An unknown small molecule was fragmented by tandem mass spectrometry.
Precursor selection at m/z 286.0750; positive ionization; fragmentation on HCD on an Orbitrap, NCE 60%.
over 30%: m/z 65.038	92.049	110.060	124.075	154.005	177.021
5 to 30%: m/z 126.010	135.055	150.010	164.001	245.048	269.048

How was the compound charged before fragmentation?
[M+H]+
MONOISOTOPIC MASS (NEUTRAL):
285.0669
Looking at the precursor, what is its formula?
C15H13ClN3O+
Peak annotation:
269.048 C15H10ClN2O+, 177.021 C9H6ClN2+, 92.049 C6H6N+
What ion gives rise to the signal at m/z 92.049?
C6H6N+
Neutral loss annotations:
H3N (ammonia) to 269.048
Formula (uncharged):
C15H12ClN3O
double_bond_equivalents:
11
Contained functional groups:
benzene ring, pyridine, pyrimidine, aryl chloride
Identify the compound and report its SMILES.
Cc1ccc(-n2c(C)nc3cc(Cl)ccc3c2=O)nc1
